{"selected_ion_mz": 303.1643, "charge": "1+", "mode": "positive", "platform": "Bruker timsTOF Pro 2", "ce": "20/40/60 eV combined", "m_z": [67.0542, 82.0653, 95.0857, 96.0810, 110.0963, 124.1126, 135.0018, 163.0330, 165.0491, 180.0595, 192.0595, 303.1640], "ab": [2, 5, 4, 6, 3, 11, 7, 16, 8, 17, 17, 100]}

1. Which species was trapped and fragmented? [M+H]+
2. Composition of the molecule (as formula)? C16H22N4S
3. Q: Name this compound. N-[(3-cyclopropylpyrrolidin-3-yl)methyl]-2-ethylthieno[2,3-d]pyrimidin-4-amine
4. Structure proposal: CCc1nc(NCC2(C3CC3)CCNC2)c2ccsc2n1
